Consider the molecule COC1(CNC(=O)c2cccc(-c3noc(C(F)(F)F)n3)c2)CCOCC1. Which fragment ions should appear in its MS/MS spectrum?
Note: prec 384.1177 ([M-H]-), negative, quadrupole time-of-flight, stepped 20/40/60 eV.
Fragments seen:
0-5%: 171.0794, 284.1043 | 5-30%: 86.9990, 107.0448, 352.0973 | 30-100%: 136.9963, 384.1183
Ion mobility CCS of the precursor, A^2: 202.6
